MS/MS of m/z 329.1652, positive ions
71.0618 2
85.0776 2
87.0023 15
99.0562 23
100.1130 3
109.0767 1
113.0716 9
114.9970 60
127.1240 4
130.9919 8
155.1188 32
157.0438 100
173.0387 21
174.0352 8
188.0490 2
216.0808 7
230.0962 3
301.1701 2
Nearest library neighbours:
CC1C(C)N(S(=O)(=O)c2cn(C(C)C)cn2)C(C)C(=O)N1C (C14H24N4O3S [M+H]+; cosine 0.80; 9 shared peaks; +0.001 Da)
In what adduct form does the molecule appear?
[M+H]+
Which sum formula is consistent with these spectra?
C14H24N4O3S
Write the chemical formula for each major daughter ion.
157.0438 C6H9N2OS+; 155.1188 C8H15N2O+; 114.9970 C3H3N2OS+; 99.0562 C4H7N2O+; 87.0023 C2H3N2S+
What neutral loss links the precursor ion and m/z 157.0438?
C8H16N2O2
Structure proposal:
CC(C)CN1CCN(S(=O)(=O)c2cn(C(C)C)cn2)CC1=O
Which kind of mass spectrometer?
Bruker timsTOF Pro 2
Collision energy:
40 eV
Collision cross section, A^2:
174.0
